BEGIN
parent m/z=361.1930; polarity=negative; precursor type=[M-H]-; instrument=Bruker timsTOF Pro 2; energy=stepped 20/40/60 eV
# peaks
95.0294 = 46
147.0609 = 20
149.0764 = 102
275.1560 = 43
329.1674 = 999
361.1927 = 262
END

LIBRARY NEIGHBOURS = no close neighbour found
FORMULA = C20H27FN2O3
FRAGMENTS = 329.1674 C19H22FN2O2-; 275.1560 C16H20FN2O-; 149.0764 C10H10F-; 95.0294 C6H4F-
RDBE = 8
GROUPS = amide, methoxy, benzene ring, piperidine, aryl fluoride
SMILES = COCCC(=O)N1CCC(NC(=O)C2(Cc3ccc(F)cc3)CC2)CC1
